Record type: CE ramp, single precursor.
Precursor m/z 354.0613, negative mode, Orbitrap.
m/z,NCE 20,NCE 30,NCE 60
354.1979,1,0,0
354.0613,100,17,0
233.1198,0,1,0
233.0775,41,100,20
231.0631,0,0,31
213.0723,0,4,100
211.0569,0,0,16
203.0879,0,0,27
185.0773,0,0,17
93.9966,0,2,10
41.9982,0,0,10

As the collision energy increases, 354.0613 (C16H14F2NO4S-) gives way to 213.0723 (C14H10FO-) as the dominant ion.
- Precursor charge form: [M-H]-
- MolecularFormula: C16H15F2NO4S
- Proposed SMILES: CC(C(=O)NS(C)(=O)=O)c1ccc(-c2ccc(O)c(F)c2)c(F)c1
